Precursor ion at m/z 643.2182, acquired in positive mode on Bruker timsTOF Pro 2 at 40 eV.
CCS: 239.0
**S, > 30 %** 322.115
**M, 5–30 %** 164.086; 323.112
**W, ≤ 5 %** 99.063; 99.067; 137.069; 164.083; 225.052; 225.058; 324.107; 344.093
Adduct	[2M+H]+
Formula	C14H16FN5OS
Fragments	164.086 C10H11FN+
Rdbe	9
Smiles	Cn1c(N)nnc1SC1CCCN(c2ccccc2F)C1=O
